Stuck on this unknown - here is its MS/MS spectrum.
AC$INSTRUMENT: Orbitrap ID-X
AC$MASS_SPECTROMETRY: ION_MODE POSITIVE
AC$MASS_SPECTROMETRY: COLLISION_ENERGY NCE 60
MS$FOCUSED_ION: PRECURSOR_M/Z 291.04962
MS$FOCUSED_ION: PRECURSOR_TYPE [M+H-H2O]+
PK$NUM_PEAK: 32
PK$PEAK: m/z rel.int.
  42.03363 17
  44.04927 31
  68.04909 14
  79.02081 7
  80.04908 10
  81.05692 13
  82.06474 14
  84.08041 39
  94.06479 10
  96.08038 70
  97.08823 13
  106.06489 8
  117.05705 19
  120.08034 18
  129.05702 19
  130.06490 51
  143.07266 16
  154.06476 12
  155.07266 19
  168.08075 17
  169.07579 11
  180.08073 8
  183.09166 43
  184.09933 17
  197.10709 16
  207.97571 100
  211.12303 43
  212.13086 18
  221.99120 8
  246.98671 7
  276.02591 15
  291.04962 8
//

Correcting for [M+H-H2O]+, the parent compound comes out at 291.04962 + 17.0033 = 308.0529 Da.
Elemental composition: C14H17BrN2O, +1.6 ppm, RDBE 7.
Identify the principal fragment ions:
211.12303 C14H15N2+, loss of hydrogen bromide (BrH)
207.97571 C9H7BrN+, loss of C5H9N
183.09166 C12H11N2+, loss of C2H5Br
130.06490 C9H8N+, loss of C5H8BrN; indolylmethyl (quinolinium)
96.08038 C6H10N+, loss of C8H6BrN
Here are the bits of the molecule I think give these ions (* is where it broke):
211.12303 *c1ccc2[nH]cc(C(*)C3CCCN3C)c2c1
207.97571 *C(*)c1c[nH]c2ccc(Br)cc12
96.08038 *C(*)C1CCCN1C
The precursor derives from (S)-(5-bromo-1H-indol-3-yl)((R)-1-methylpyrrolidin-2-yl)methanol (C14H17BrN2O), SMILES CN1CCCC1C(O)c1c[nH]c2ccc(Br)cc12.
